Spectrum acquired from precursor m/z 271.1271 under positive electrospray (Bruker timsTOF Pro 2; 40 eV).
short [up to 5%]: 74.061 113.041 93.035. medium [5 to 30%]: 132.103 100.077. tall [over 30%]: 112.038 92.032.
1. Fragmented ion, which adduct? [M+H]+
2. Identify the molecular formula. C10H17F3N2O3
3. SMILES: COCC1CN(C(=O)CNCC(F)(F)F)CCO1
